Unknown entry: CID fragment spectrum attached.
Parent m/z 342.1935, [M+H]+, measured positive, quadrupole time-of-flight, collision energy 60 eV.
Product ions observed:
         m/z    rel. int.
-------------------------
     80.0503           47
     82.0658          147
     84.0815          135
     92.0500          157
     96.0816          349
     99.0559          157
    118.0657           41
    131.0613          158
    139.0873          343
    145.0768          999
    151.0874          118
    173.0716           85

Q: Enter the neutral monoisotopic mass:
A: 341.1852
Q: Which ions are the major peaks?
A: 145.0768 C9H9N2+, 139.0873 C7H11N2O+, 131.0613 C8H7N2+, 99.0559 C4H7N2O+, 96.0816 C6H10N+, 92.0500 C6H6N+, 84.0815 C5H10N+, 82.0658 C5H8N+
Q: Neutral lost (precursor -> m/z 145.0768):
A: C9H15N3O2
Q: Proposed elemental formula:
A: C18H23N5O2
Q: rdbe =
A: 10
Q: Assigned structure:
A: c1ccc2c(c1)nc(C)n2CC(=O)N1CCCC(N2CCNC2=O)C1
